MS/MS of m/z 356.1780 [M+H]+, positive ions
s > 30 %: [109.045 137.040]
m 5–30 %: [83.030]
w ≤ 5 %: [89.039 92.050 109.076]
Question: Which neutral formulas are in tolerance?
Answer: C11H25N5O8 (+1.2 ppm), C20H22FN3O2 (+3.1 ppm), C18H30NO2PS (-7.8 ppm), C13H27F2N5S2 (+8.8 ppm), C14H27ClFN3O4 (+9.3 ppm); 46 CHNOPSFCl formulas within 10 ppm
Question: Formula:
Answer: C20H22FN3O2
Question: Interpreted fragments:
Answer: 137.040 C8H6FO+, 109.045 C7H6F+
Question: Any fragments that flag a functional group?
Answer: 109.045 = fluorobenzyl
Question: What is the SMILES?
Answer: Cc1ccc(NC(=O)C2CCCN(C(=O)c3ccc(F)cc3C)C2)nc1
Question: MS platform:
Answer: Bruker timsTOF Pro 2
Question: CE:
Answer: 60 eV
